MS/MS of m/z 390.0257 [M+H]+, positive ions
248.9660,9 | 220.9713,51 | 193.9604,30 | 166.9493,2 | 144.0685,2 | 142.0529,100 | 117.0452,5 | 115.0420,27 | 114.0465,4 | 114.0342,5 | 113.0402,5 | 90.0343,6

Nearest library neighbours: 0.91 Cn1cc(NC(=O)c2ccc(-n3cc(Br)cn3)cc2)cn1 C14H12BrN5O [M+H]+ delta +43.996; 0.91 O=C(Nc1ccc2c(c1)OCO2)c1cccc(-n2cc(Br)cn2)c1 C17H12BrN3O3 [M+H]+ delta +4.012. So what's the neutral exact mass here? 389.0175. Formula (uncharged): C17H13BrFN3O2. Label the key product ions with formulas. 248.9660 C10H6BrN2O+, 220.9713 C9H6BrN2+, 142.0529 C9H6N2+. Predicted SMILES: COc1ccc(F)c(NC(=O)c2cccc(-n3cc(Br)cn3)c2)c1. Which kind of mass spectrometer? Bruker timsTOF Pro 2. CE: 60 eV. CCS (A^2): 189.4.
